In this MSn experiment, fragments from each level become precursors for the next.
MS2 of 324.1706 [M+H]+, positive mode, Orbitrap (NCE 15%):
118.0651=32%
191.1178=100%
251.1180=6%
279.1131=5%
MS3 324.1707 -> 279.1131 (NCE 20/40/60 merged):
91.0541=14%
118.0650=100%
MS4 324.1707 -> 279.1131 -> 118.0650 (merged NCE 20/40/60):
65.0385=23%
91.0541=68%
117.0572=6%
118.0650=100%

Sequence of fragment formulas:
C19H22N3O2+ -(C2H7N)-> C17H15N2O2+ -(C9H7NO2)-> C8H8N+
formula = C19H21N3O2
smiles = CCNC(=O)C1Cc2ccccc2N1C(=O)NCc1ccccc1
